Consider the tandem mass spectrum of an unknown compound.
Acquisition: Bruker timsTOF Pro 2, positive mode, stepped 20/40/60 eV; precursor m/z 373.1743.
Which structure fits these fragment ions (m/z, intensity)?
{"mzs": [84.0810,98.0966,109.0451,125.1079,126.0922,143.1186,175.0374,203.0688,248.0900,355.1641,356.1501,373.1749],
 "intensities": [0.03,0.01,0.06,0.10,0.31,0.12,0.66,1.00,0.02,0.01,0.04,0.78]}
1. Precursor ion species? [M+H]+
2. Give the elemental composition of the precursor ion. C18H24F3N2O3+
3. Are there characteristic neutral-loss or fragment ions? 84.0810 = tetrahydropyridinium (piperidine type)
4. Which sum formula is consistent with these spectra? C18H23F3N2O3
5. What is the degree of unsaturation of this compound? 7
6. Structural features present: amide, lactam, benzene ring, trifluoromethyl
7. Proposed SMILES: CC(C)(C(=O)NC1CCC(=O)NC1(C)C)c1ccc(OC(F)(F)F)cc1
